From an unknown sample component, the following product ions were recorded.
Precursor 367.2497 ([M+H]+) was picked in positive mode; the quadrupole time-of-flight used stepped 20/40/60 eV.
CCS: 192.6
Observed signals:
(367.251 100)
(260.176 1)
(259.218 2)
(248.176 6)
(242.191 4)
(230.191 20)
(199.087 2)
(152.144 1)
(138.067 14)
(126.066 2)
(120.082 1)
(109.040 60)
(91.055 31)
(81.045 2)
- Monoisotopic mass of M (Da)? 366.2420
- Any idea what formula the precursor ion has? C22H31N4O+
- What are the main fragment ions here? 230.191 C16H24N+; 109.040 C5H5N2O+; 91.055 C7H7+
- Interpret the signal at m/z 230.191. C16H24N+
- what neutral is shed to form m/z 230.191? C6H7N3O
- Any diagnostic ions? 91.055 = benzyl/tropylium
- Predicted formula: C22H30N4O
- Number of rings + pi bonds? 10
- Does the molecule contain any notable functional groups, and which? amide; tertiary amine; benzene ring; piperidine; imidazole
- Molecular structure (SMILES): Cc1nc(C(=O)N2CC(C)(C)C2C2CCN(Cc3ccccc3)CC2)c[nH]1
